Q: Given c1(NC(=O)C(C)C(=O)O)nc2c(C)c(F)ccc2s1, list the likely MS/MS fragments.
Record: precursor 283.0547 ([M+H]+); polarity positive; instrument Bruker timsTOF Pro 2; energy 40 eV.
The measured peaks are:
Product m/z  Int.
154.012  5
181.024  3
182.007  27
183.039  19
209.018  100
211.016  7
CCS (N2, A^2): 158.2
